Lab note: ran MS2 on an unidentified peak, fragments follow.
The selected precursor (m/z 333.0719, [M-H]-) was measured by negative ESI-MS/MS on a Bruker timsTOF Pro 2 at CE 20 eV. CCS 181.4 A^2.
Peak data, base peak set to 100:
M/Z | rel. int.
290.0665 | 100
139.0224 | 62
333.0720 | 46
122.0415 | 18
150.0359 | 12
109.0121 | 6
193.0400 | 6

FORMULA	C16H15FN2O3S
GROUPS	amide; benzene ring; thiophene; aryl fluoride
SMILES	NC(=O)C(NC(=O)c1cc2c(s1)CCOC2)c1ccc(F)cc1
NAME	2-(4-fluorophenyl)-2-({4H,6H,7H-thieno[3,2-c]pyran-2-yl}formamido)acetamide
